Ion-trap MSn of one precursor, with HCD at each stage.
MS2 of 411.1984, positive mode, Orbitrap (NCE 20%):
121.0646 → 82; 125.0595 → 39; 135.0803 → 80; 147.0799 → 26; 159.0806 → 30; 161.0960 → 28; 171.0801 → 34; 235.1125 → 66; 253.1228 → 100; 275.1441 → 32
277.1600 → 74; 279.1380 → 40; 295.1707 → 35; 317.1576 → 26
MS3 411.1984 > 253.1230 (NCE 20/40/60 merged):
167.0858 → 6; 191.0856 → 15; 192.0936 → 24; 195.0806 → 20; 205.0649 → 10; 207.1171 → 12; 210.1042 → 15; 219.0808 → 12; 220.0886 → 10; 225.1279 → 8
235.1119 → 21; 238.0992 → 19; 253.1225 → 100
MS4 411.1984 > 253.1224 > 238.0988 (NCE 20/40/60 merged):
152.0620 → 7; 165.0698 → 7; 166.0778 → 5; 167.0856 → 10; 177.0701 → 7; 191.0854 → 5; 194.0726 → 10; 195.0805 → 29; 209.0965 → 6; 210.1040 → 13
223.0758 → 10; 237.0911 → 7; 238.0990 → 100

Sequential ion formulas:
C22H29F2O5+ -(C8H11FO2)-> C14H18FO3+
C22H29F2O5+ -(C5H12F2O3)-> C17H17O2+ -(CH3)-> C16H14O2+
1. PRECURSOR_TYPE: [M+H]+
2. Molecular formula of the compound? C22H28F2O5
3. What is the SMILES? CC1CC2C3CC(F)C4=CC(=O)C=CC4(C)C3(F)C(O)CC2(C)C1(O)C(=O)CO
